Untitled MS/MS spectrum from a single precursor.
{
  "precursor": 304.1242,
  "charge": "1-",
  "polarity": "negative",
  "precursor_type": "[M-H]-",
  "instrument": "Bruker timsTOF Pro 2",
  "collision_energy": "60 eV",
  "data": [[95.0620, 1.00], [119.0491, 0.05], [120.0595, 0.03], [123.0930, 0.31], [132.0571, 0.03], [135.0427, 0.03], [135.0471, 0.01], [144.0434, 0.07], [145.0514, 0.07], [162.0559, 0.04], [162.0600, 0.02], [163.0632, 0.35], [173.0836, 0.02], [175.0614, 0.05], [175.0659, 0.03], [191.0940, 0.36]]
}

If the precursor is [M-H]-, then M = 304.1242 + 1.0073 = 305.1315 Da.
A 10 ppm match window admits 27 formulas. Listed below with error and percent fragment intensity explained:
C14H19N5OS +1.5 ppm, 100%
C9H14F3N9 -3.1 ppm, 99%
C14H16FN5O2 +8.8 ppm, 100%
C14H19N5OS and C14H16FN5O2 tie on the fragments. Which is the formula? C14H19N5OS (+1.5 ppm, RDBE 8).
Sub-formulas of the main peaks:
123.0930 C7H11N2-, loss of C7H7N3OS
95.0620 C5H7N2-, loss of C9H11N3OS
Likely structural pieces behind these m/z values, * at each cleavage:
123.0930 *c1c(C)nn(CC)c1C
95.0620 *c1c(C)nn(*)c1C
Best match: CCn1nc(C)c(C(=O)Nc2nc(C3(C)CC3)ns2)c1C [C14H19N5OS]
